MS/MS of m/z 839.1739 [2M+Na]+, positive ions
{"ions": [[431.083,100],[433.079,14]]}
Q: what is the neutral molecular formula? C17H20N4O4S2. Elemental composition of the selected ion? C34H40N8NaO8S4+. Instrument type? Bruker timsTOF Pro 2. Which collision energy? 40 eV. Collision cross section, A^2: 280.0.
